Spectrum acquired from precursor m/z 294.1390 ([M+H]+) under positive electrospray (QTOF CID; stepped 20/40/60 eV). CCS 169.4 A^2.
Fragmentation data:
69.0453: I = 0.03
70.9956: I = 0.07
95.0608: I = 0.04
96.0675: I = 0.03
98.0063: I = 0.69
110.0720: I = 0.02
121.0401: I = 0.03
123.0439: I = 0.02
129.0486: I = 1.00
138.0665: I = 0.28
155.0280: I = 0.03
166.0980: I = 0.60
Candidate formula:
C13H19N5OS
Can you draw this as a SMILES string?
CCn1nc(C)c(NC(=O)N(C)Cc2cscn2)c1C
Which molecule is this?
3-(1-ethyl-3,5-dimethyl-1H-pyrazol-4-yl)-1-methyl-1-[(1,3-thiazol-4-yl)methyl]urea
